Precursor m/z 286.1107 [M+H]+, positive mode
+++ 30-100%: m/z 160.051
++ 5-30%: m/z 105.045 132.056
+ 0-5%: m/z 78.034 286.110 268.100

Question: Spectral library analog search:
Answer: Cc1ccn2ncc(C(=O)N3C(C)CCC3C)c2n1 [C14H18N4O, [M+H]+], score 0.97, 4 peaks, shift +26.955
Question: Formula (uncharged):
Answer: C14H12FN5O
Question: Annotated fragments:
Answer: 160.051 C8H6N3O+, 132.056 C7H6N3+
Question: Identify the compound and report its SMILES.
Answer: Cc1ccn2ncc(C(=O)NCc3ccc(F)cn3)c2n1
Question: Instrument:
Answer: Bruker timsTOF Pro 2
Question: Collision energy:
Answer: stepped 20/40/60 eV
Question: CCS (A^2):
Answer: 163.4
